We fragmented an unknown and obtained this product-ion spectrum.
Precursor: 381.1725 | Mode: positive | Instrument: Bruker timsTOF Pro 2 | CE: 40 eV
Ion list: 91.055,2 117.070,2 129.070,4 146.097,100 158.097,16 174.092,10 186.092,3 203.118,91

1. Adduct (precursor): [M+H]+
2. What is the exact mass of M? 380.1649
3. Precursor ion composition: C21H22FN4O2+
4. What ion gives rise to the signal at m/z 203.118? C12H15N2O+
5. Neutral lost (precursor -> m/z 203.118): C9H7FN2O
6. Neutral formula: C21H21FN4O2
7. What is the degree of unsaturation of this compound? 13
8. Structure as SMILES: NC(=O)C1(c2ccccc2)CCN(Cc2nc(Cc3cccc(F)c3)no2)C1
